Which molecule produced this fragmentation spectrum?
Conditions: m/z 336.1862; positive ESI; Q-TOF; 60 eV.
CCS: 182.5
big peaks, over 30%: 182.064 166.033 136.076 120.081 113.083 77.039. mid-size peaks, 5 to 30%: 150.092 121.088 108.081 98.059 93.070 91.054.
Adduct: [M+H]+
Precursor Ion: C16H26N5OS+
Fragments: 182.064 C9H12NOS+; 166.033 C8H8NOS+; 113.083 C4H9N4+
Formula: C16H25N5OS
Groups: methoxy, thioether, pyridine
Smiles: COc1c(C)cnc(CSc2nnc(N(C)C)n2C(C)C)c1C
